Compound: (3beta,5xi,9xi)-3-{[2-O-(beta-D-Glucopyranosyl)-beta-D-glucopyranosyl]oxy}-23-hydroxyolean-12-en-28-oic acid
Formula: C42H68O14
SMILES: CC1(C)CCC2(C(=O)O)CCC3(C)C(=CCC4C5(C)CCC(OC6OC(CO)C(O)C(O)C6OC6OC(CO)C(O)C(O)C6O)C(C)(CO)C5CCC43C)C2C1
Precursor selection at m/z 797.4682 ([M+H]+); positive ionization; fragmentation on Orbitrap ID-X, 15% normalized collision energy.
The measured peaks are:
<peaks>
85.028, 11 = C4H5O2+
127.039, 8 = C6H7O3+
145.050, 36 = C6H9O4+
149.133, 5 = C11H17+
163.060, 36 = C6H11O5+
189.164, 8 = C14H21+
203.180, 7 = C15H23+
207.175, 28 = C14H23O+
289.092, 4 = C12H17O8+
325.113, 41 = C12H21O10+
391.337, 5 = C29H43+
397.311, 9 = C27H41O2+
409.347, 27 = C29H45O+
411.362, 6 = C29H47O+
425.342, 9 = C29H45O2+
427.360, 3
437.342, 100 = C30H45O2+
455.352, 92 = C30H47O3+
720.246, 9
</peaks>
